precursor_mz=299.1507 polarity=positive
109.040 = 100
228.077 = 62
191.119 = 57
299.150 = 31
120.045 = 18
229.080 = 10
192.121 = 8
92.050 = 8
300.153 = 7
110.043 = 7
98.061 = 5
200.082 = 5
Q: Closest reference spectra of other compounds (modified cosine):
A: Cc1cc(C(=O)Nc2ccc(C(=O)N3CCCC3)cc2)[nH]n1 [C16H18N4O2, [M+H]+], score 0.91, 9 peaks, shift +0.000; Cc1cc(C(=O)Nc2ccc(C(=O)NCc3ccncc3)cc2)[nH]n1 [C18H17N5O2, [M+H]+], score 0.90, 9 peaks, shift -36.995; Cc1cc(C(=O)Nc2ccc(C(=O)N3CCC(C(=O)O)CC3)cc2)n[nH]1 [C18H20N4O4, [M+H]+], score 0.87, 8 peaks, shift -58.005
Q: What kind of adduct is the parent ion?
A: [M+H]+
Q: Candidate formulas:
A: C16H18N4O2 (+1.5 ppm), C13H22ClF3N2 (+3.6 ppm), C14H17F3N4 (+9.7 ppm); 28 CHNOPSFCl formulas within 10 ppm
Q: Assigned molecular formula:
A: C16H18N4O2
Q: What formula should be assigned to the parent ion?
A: C16H19N4O2+
Q: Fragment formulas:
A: 228.077 C12H10N3O2+; 191.119 C11H15N2O+; 120.045 C7H6NO+; 109.040 C5H5N2O+; 92.050 C6H6N+
Q: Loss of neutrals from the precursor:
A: C4H9N (pyrrolidine) to 228.077
Q: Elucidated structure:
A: Cc1cc(C(=O)Nc2cccc(C(=O)N3CCCC3)c2)[nH]n1
Q: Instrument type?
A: Bruker timsTOF Pro 2
Q: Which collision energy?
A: stepped 20/40/60 eV
Q: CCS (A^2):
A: 175.3
